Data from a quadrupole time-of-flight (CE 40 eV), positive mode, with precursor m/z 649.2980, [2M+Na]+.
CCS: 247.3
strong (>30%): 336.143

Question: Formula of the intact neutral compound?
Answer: C16H19N5O2
Question: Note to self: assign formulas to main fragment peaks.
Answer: 336.143 C16H19N5NaO2+
Question: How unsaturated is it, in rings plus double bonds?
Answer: 10
